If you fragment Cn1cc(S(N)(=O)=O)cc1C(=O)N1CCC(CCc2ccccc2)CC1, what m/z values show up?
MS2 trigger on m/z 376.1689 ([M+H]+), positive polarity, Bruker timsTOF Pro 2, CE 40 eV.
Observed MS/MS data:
311.176 [6]
189.015 [6]
187.018 [100]
145.102 [8]
131.086 [16]
117.070 [24]
108.045 [9]
91.054 [38]
CCS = 199.8
